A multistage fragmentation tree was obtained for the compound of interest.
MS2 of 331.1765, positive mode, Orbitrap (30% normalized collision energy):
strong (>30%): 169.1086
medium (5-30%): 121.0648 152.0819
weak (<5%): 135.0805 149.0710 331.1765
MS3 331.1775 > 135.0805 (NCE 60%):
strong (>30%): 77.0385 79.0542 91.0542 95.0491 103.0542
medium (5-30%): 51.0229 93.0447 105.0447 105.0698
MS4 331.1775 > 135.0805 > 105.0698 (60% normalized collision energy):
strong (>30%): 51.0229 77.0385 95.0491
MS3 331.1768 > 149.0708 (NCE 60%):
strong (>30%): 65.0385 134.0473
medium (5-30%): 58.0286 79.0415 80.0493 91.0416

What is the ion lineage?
C17H23N4O3+ -(C8H12N4O2)-> C9H11O+ -(CH2O)-> C8H9+
Note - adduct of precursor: [M+H]+. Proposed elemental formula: C17H22N4O3. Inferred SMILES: COc1ccccc1CCC(=O)NCc1nnc2n1CCOCC2.
